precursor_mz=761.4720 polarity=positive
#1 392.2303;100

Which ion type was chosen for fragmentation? [2M+Na]+
Proposed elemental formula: C22H31N3O2
In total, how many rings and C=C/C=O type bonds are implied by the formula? 9
MS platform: Bruker timsTOF Pro 2
Energy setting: 20/40/60 eV combined
Collision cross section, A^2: 280.7
